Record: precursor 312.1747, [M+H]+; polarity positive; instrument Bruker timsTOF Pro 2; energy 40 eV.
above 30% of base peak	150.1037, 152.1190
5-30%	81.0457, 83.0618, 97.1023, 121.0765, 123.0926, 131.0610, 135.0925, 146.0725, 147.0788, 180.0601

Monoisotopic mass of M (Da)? 311.1667. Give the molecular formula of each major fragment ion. 152.1190 C8H14N3+, 150.1037 C8H12N3+, 123.0926 C7H11N2+. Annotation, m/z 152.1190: C8H14N3+. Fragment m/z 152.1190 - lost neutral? C7H12O2S. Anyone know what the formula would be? C15H25N3O2S. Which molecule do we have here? 1-[(1,3-dimethylcyclobutyl)methanesulfonyl]-3-(1H-pyrazol-5-yl)piperidine. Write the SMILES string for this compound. CC1CC(C)(CS(=O)(=O)N2CCCC(c3ccn[nH]3)C2)C1.
